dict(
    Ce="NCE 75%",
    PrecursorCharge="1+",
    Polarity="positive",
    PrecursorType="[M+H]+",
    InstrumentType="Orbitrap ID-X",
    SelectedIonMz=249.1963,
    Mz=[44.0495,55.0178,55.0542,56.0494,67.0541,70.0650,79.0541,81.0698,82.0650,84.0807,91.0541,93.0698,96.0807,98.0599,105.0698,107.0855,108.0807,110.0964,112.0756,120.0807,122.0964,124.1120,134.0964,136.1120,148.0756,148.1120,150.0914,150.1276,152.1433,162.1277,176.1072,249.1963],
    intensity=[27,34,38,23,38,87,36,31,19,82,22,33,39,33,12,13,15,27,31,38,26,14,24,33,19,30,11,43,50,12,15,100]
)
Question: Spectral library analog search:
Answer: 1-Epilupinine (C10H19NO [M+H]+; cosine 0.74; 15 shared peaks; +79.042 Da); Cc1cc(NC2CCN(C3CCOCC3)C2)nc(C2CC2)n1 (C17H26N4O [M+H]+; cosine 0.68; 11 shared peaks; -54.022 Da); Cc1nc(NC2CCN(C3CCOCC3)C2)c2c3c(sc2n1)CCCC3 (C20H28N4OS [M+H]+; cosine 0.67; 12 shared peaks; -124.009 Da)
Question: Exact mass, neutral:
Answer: 248.1889
Question: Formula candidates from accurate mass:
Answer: C15H24N2O (+0.6 ppm), C12H25FN2O2 (-4.0 ppm)
Question: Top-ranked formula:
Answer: C15H24N2O
Question: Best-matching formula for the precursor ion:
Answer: C15H25N2O+
Question: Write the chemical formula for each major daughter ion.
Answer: 152.1433 C10H18N+, 84.0807 C5H10N+, 70.0650 C4H8N+
Question: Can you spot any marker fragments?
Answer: 84.0807 = tetrahydropyridinium (piperidine type)
Question: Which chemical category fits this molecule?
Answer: Lupin alkaloids / Matrine alkaloids
Question: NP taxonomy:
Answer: Alkaloids > Lysine alkaloids > Quinolizidine alkaloids
Question: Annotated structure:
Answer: O=C1CCCC2C3CCCN4CCCC(CN12)C34
Question: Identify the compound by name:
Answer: Sophoridine
Question: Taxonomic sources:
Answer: Sophora flavescens, Sophora alopecuroides, Sophora tonkinensis and 15 more
